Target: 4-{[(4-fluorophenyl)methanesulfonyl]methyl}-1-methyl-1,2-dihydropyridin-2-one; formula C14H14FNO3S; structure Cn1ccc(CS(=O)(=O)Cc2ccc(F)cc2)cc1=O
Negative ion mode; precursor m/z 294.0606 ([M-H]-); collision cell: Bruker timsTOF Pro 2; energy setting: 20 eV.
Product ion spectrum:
| m/z | rel. int. | ion |
|---|---|---|
| 185.0153 | 100 | C7H7NO3S- |
| 230.1004 | 7 |  |
| 294.0604 | 56 | C14H13FNO3S- |
